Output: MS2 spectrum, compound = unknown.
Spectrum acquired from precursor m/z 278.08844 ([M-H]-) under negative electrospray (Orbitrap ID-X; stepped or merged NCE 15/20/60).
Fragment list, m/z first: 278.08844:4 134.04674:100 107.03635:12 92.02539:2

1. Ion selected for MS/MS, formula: C11H12N5O4-
2. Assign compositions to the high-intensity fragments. 134.04674 C5H4N5-
3. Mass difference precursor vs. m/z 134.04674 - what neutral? C6H8O4
4. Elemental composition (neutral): C11H13N5O4
5. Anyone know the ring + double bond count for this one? 8
6. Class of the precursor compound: Organoheterocyclic compounds > Imidazopyrimidines
7. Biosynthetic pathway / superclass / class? Carbohydrates > Nucleosides
8. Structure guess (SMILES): C=C1OC(CO)(n2cnc3c(N)ncnc32)C(O)C1O
9. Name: decoyinine
